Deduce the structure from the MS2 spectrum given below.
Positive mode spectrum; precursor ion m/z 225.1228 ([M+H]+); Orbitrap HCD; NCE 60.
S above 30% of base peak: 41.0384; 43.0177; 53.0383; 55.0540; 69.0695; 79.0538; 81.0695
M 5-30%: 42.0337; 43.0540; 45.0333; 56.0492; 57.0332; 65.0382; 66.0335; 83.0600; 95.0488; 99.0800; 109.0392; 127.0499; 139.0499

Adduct [M+H]+ -> M = 225.1228 - 1.0073 = 224.1155 Da
At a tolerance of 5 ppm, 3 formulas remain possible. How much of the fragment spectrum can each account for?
C6H17ClN6O +1.3 ppm, 58%
C9H18F2N2S -1.6 ppm, 57%
C11H16N2O3 -2.5 ppm, 100%
With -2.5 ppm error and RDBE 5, C11H16N2O3 fits the fragments better than the alternatives.
Peak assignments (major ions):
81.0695 C6H9+, loss of C5H8N2O3
79.0538 C6H7+, loss of C5H10N2O3
69.0695 C5H9+, loss of C6H8N2O3
55.0540 C4H7+, loss of C7H10N2O3
53.0383 C4H5+, loss of C7H12N2O3
43.0177 C2H3O+, loss of C9H14N2O2
41.0384 C3H5+, loss of C8H12N2O3
The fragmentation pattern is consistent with C1COCCC1Cn1ncc(C(=O)O)c1C, formula C11H16N2O3.
